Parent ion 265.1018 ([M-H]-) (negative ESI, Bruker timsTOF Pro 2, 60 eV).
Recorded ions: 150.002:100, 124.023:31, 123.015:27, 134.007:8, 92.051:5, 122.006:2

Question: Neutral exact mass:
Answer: 266.1089
Question: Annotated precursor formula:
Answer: C13H17N2O2S-
Question: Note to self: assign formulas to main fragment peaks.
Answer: 150.002 C7H4NOS-, 124.023 C6H6NS-, 123.015 C6H5NS-
Question: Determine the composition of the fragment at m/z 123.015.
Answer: C6H5NS-
Question: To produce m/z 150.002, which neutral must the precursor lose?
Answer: C6H13NO
Question: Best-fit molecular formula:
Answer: C13H18N2O2S
Question: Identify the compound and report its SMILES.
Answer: CC(=O)NCC(=O)Nc1ccccc1SC(C)C
Question: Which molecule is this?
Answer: 2-acetamido-N-[2-(propan-2-ylsulfanyl)phenyl]acetamide
